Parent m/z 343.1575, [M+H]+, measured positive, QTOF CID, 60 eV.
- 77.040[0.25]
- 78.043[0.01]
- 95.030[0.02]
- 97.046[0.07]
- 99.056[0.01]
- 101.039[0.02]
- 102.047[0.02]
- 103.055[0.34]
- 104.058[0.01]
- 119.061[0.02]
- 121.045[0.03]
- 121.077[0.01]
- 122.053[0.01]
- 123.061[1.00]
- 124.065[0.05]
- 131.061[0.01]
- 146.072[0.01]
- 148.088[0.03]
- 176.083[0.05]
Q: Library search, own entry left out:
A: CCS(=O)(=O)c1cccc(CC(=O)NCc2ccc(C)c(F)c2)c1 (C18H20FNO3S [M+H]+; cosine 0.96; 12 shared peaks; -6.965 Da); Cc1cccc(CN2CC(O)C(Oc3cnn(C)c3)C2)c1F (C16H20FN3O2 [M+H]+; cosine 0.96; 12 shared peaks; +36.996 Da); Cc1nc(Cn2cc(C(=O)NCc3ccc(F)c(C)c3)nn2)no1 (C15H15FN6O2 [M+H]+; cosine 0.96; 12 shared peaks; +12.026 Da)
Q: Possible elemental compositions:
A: C15H28F2O2S2 (+1.0 ppm), C18H19FN4O2 (+3.0 ppm), C18H27FOS2 (+4.3 ppm); 54 CHNOPSFCl formulas within 10 ppm
Q: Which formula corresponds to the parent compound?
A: C18H19FN4O2
Q: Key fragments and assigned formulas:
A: 123.061 C8H8F+, 97.046 C6H6F+
Q: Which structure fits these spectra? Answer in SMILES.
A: Fc1cc(CNC(=O)c2cc(N3CCNC(=O)C3)ccn2)ccc1C
Q: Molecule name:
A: N-[(3-fluoro-4-methylphenyl)methyl]-4-(3-oxopiperazin-1-yl)pyridine-2-carboxamide
